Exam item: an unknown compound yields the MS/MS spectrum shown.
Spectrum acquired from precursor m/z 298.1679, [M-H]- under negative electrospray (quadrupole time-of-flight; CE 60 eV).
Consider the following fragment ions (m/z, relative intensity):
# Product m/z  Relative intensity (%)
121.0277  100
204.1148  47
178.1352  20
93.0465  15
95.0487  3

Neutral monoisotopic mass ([M-H]-): 298.1679 + 1.0073 = 299.1752 Da
Tolerance 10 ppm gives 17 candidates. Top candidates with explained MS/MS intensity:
C16H21N5O +1.9 ppm, 100%
C13H22FN5O2 -1.9 ppm, 100%
C14H26N3O2P -3.6 ppm, 100%
Tie-break: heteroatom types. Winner C16H21N5O (+1.9 ppm, RDBE 9); runner-up C13H22FN5O2 needs more element kinds.
Reading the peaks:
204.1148 C11H14N3O-, loss of C5H6N2
178.1352 C10H16N3-, loss of C6H4N2O
121.0277 C5H3N3O-, loss of C11H17N2
93.0465 C5H5N2-, loss of C11H15N3O
Portions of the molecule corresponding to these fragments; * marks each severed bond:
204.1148 *C(=O)Nc1cc(CC2CCCCC2)n[nH]1
178.1352 *Nc1cc(CC2CCCCC2)n[nH]1
121.0277 *Cc1cc(NC(*)=O)[nH]n1
93.0465 *Nc1cccnc1
Formula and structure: C16H21N5O; O=C(Nc1cccnc1)Nc1cc(CC2CCCCC2)n[nH]1
